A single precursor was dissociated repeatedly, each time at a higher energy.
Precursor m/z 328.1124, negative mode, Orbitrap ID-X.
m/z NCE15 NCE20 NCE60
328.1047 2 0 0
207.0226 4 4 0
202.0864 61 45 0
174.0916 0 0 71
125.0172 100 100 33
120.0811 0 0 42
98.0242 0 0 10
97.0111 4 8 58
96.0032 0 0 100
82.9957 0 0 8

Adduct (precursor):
[M-H]-
Can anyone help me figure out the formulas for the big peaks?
202.0864 C12H12NO2-; 174.0916 C11H12NO-; 120.0811 C8H10N-; 98.0242 C4H4NO2-
Which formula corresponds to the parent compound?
C17H19N3O2S
Canonical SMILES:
C(CC(=O)NN=Cc1cccs1)C(=O)Nc1ccc(C)c(C)c1
